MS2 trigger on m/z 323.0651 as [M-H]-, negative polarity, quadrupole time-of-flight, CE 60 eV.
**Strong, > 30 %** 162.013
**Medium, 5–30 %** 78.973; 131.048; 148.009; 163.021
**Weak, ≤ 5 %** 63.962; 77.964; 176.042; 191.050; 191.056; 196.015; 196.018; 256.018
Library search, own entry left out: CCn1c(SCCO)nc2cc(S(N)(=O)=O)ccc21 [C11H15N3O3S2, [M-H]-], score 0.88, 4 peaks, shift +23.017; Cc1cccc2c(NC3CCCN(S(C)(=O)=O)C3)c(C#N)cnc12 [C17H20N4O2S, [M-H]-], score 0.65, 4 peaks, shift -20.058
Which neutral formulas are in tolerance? C13H16N4O2S2 (+2.8 ppm), C17H12N2O5 (-6.9 ppm), C14H17N2O3PS (+8.1 ppm); 92 CHNOPSFCl formulas within 10 ppm
Which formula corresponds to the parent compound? C13H16N4O2S2
Fragmentation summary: 176.042 C9H8N2S-; 162.013 C7H4N3S-; 78.973 HNO2S-
SMILES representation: CCn1c(SCCCC#N)nc2cc(S(N)(=O)=O)ccc21
